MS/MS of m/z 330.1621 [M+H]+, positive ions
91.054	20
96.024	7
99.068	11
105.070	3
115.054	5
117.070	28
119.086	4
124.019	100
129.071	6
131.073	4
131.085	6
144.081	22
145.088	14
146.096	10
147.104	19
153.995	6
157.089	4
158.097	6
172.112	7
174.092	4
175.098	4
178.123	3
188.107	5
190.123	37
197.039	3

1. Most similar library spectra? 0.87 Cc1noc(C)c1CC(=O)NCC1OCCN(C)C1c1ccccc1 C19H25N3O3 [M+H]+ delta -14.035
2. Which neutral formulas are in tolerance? C12H26Cl2FN5 (-0.3 ppm), C18H20FN3O2 (+2.6 ppm), C13H21ClFN7 (+5.2 ppm), C15H21F6N (-9.1 ppm), C12H25ClFN3O4 (+9.3 ppm); 42 CHNOPSFCl formulas within 10 ppm
3. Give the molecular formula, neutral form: C18H20FN3O2
4. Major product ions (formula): 190.123 C12H16NO+, 124.019 C6H3FNO+, 117.070 C9H9+
5. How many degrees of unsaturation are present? 10
6. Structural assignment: c1(F)cnccc1C(=O)NCC1OCCN(C)C1c1ccccc1
7. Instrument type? Bruker timsTOF Pro 2
8. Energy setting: 40 eV
9. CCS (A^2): 178.5
